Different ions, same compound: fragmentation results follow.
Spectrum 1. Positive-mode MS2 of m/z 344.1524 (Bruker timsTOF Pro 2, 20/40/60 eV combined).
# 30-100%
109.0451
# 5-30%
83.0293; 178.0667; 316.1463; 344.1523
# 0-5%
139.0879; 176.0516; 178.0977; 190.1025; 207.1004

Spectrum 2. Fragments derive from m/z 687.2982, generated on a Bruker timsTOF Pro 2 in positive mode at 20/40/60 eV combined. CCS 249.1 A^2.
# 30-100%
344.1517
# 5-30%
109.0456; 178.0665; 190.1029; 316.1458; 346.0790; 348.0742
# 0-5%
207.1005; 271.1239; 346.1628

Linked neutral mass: 343.1451 from 344.1524 as [M+H]+; 343.1455 from 687.2982 as [2M+H]+
{"formula": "C17H18FN5O2", "fragments": "from the [2M+H]+ precursor, 344.1517 C17H19FN5O2+", "smiles": "O=C1NCC2C1CCCN2C(=O)c1cn(Cc2cccc(F)c2)nn1"}
